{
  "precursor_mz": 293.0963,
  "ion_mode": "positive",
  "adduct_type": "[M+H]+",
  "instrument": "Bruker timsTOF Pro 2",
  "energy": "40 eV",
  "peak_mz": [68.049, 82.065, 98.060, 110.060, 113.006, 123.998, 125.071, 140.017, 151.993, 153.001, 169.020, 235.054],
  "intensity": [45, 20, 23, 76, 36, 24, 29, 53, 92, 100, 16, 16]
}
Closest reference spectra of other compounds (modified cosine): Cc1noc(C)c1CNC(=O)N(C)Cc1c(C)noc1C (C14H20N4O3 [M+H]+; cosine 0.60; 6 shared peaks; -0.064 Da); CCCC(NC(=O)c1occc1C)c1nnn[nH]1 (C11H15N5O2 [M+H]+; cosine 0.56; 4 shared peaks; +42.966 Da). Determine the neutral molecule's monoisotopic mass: 292.0882. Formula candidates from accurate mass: C14H16N2O3S (+2.9 ppm), C19H13FO2 (-3.2 ppm), C13H21ClO3S (-3.3 ppm); 47 CHNOPSFCl formulas within 10 ppm. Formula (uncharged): C14H16N2O3S. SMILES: Cc1noc(C)c1CNC(=O)c1ccc(S(C)=O)cc1.
